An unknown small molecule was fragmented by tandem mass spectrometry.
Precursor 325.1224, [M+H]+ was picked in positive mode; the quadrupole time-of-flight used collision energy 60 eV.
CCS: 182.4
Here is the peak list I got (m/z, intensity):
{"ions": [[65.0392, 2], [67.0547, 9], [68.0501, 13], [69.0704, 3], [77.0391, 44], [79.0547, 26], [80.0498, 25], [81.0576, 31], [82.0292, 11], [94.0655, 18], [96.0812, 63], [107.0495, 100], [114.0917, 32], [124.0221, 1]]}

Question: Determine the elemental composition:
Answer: C15H20N2O4S
Question: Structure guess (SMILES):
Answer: CS(=O)(=O)c1ccc(CNC(=O)N2CC3CCC(C2)O3)cc1
